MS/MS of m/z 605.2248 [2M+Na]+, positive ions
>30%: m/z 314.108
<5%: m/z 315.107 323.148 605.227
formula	C15H15F2N3O
instrument	Bruker timsTOF Pro 2
collision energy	20 eV
ccs	287.3
